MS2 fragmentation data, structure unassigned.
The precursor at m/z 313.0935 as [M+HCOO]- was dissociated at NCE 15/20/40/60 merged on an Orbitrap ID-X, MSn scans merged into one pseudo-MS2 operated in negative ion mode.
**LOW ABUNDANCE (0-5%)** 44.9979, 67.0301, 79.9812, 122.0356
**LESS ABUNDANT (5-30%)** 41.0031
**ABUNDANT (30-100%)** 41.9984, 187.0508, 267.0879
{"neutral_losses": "CH2O2 (formic acid from the adduct) to 267.0879", "formula": "C14H12N4O2", "rdbe": "11", "groups": "amide, benzene ring, imidazole", "smiles": "c1ccc(-c2cc(C(=O)NCc3cnc[nH]3)on2)cc1"}
